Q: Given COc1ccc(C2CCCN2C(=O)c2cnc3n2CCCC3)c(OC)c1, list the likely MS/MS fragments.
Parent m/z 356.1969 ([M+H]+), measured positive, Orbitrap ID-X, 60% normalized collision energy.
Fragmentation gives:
m/z,relative abundance,label
81.045,6.4,C4H5N2+
82.065,7.0,C5H8N+
122.084,42.0,C7H10N2+
123.092,24.6,C7H11N2+
135.092,6.8,
136.099,28.4,
149.071,100.0,C8H9N2O+
149.107,6.2,
161.060,6.2,C10H9O2+
164.082,18.9,C8H10N3O+
166.097,13.7,C8H12N3O+
167.081,12.8,
175.075,28.2,C11H11O2+
176.083,8.5,C11H12O2+
178.098,12.2,C9H12N3O+
191.107,6.5,C12H15O2+
